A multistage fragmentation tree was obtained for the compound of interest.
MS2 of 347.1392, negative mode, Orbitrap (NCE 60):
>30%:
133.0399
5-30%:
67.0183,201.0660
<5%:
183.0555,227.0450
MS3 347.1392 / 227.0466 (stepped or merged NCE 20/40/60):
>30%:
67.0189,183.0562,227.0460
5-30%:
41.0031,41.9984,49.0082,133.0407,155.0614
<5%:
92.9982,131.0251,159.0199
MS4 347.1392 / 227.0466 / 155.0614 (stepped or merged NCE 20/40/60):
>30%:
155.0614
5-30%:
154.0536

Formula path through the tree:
C21H19N2O3-, minus C9H12 gives C12H7N2O3-, minus C2O3 gives C10H7N2-
Precursor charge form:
[M-H]-
Anyone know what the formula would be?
C21H20N2O3
Identify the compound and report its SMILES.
CCC(C(=O)Nc1ccccc1NC(=O)c1ccco1)c1ccccc1
Annotated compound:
N-{2-[(2-phenylbutanoyl)amino]phenyl}-2-furamide
